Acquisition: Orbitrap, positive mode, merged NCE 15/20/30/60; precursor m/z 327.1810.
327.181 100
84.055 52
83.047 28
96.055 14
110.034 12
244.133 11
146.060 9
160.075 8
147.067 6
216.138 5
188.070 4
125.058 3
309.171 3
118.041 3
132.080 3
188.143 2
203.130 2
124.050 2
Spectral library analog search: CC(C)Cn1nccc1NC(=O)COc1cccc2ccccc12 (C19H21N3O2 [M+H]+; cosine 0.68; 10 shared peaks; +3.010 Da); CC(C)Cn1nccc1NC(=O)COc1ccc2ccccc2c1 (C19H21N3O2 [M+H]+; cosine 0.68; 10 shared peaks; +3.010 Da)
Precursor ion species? [M+H]+
What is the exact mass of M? 326.1743
Elemental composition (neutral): C18H22N4O2
Assigned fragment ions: 96.055 C4H6N3+; 84.055 C3H6N3+; 83.047 C3H5N3+
Substructures: amide, benzene ring, indole, imidazole
Best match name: N-(1H-imidazol-2-yl)-2-{[1-(3-methylbutyl)-1H-indol-4-yl]oxy}acetamide
Candidate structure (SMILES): CC(C)CCn1ccc2c(OCC(=O)Nc3ncc[nH]3)cccc21
